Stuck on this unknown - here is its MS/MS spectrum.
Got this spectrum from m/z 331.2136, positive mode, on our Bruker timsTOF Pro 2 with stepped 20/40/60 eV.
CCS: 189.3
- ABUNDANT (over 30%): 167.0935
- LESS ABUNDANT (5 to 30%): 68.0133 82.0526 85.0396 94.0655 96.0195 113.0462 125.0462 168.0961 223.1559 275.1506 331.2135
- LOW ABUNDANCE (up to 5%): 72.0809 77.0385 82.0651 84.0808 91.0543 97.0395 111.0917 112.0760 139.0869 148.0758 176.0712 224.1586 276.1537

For [M+H]+ the neutral molecule weighs 331.2136 - 1.0073 = 330.2063.
Neutral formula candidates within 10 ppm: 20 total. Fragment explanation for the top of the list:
C15H27FN4O3 -1.2 ppm, 85%
C18H26N4O2 +2.3 ppm, 94%
C11H23FN10O +6.9 ppm, 86%
C15H30N4O2S -7.9 ppm, 85%
C18H26N4O2 explains the most fragment signal, so it is taken as the formula (+2.3 ppm, 8 rings plus double bonds).
Formulas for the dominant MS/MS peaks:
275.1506 C14H19N4O2+, loss of butene (C4H8)
223.1559 C11H19N4O+, loss of C7H8O
167.0935 C7H11N4O+, loss of C11H16O
113.0462 C3H5N4O+, loss of C15H22O
96.0195 C3H2N3O+, loss of C15H25NO
Annotation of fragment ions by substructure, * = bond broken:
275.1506 *n1cc(C(=O)NCC(CC)Oc2cccc(C)c2)nn1
223.1559 *C(CC)CNC(=O)c1cn(C(C)(C)C)nn1
167.0935 *NC(=O)c1cn(C(C)(C)C)nn1
113.0462 *NC(=O)c1cn(*)nn1
We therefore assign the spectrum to CCC(CNC(=O)c1cn(C(C)(C)C)nn1)Oc1cccc(C)c1, a compound of formula C18H26N4O2.
Alternative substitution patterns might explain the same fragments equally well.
